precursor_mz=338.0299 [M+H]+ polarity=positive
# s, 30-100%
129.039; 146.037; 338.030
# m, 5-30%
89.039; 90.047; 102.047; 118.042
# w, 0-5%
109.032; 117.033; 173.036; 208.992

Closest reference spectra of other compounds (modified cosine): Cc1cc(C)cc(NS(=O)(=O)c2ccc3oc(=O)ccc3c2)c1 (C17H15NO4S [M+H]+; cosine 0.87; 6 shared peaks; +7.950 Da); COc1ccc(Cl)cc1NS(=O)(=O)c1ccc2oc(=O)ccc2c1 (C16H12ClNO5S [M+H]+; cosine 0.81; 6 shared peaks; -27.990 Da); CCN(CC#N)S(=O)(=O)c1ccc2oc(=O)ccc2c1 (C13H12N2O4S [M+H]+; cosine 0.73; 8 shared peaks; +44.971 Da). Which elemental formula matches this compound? C15H9F2NO4S. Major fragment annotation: 146.037 C9H6O2+; 118.042 C8H6O+; 102.047 C8H6+. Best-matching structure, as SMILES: O=c1ccc2cc(S(=O)(=O)Nc3c(F)cccc3F)ccc2o1. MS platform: Bruker timsTOF Pro 2. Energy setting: stepped 20/40/60 eV. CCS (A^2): 172.3.
